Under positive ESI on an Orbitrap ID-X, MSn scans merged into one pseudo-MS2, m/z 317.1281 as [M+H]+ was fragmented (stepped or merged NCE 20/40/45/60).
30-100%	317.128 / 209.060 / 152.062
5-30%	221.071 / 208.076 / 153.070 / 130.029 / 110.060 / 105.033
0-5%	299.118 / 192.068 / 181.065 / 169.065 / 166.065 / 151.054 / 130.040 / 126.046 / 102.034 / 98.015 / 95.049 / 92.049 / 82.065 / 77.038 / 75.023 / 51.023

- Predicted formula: C20H16N2O2
- Which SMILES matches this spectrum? O=C(NCc1cccnc1)c1ccccc1C(=O)c1ccccc1
- Which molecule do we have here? 2-benzoyl-N-(3-pyridinylmethyl)benzamide
